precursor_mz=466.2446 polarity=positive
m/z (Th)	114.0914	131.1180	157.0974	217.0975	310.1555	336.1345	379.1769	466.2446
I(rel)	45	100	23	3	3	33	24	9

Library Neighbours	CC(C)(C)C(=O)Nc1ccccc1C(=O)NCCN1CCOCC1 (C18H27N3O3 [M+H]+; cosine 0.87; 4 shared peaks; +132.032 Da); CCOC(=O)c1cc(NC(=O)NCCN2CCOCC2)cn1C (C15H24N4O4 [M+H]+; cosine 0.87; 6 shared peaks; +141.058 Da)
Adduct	[M+H]+
Candidate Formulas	C25H31N5O4 (-0.6 ppm), C19H36ClF4N3O3 (-1.7 ppm), C26H32FN5S (+2.3 ppm), C23H36N3O5P (-4.2 ppm); 64 CHNOPSFCl formulas within 5 ppm
Formula	C25H31N5O4
Smiles	C1CN(CCNC(=O)Nc2ccc(C(=O)C=Cc3cccc(N4CCOCC4)n3)cc2)CCO1
Instrument	Orbitrap ID-X
Collision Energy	NCE 30
